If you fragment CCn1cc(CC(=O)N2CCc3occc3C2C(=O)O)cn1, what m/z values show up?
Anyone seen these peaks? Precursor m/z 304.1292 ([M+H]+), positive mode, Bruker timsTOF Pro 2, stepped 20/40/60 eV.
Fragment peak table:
major (> 30 %): 81.0461 / 109.0770 / 304.1297
moderate (5–30 %): 122.0608 / 137.0717 / 155.0823 / 166.0983 / 168.0665
CCS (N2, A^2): 175.3
